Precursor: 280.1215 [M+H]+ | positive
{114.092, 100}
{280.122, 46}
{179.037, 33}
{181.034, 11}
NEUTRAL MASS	279.1138
FORMULA	C14H18ClN3O
SMILES	N1(Cc2nc3cc(Cl)ccc3n2C)CCOC(C)C1
INSTRUMENT	Bruker timsTOF Pro 2
COLLISION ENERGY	20 eV
CCS	166.8
